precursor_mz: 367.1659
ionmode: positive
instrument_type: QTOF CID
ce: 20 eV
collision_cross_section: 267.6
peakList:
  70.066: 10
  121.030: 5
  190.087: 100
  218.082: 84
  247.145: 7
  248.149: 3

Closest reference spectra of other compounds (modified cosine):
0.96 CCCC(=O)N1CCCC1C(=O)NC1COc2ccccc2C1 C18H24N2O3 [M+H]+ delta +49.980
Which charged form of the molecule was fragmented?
[M+H]+
Formula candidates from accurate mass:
C21H22N2O4 (+1.8 ppm), C14H24F6N2S (+6.0 ppm), C11H23ClF4N6O (+7.7 ppm); 80 CHNOPSFCl formulas within 10 ppm
Neutral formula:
C21H22N2O4
Fragment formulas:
218.082 C12H12NO3+, 190.087 C11H12NO2+, 70.066 C4H8N+
Notes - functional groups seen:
amide, phenol, methoxy, benzene ring, pyrrolidine
Structure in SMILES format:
COc1ccc2c(c1)CCN2C(=O)C1CCCN1C(=O)c1ccccc1O
